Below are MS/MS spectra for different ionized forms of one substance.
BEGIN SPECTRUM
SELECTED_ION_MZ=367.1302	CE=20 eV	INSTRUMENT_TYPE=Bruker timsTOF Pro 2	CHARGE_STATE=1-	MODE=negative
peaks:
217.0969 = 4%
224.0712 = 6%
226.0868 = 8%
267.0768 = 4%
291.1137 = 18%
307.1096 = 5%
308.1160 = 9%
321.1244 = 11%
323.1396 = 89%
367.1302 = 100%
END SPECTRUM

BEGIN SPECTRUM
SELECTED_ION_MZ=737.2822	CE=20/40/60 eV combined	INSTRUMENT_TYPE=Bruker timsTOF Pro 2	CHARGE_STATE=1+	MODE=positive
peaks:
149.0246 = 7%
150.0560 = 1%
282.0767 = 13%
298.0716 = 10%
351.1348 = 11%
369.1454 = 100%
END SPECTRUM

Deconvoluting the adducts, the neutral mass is 368.1375 from 367.1302 as [M-H]-; 368.1375 from 737.2822 as [2M+H]+.
formula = C20H20N2O5
fragments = from the [2M+H]+ precursor, 369.1454 C20H21N2O5+; 351.1348 C20H19N2O4+; 298.0716 C16H12NO5+; 282.0767 C16H12NO4+; 149.0246 C8H5O3+
smiles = COc1ccc(C(=O)N2CCCC2)cc1NC(=O)c1ccc(C(=O)O)cc1
